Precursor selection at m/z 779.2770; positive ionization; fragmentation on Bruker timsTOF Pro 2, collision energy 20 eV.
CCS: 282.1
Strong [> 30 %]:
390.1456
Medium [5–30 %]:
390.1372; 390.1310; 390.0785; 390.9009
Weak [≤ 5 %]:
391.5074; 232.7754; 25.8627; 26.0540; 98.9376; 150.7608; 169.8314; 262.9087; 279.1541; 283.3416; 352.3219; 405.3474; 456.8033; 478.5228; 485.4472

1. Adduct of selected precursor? [2M+H]+
2. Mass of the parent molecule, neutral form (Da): 389.1351
3. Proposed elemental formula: C20H18F3N3O2
